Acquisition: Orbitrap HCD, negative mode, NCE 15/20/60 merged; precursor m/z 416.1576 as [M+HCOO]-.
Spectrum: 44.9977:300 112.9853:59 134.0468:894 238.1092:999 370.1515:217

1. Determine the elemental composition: C18H21N5O4
2. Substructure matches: alcohol; aniline nitrogen; benzene ring; imidazole; pyrimidine
3. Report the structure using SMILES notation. c1cccc(CCNc2ncnc3c2ncn3C2OC(CO)C(O)C2O)c1
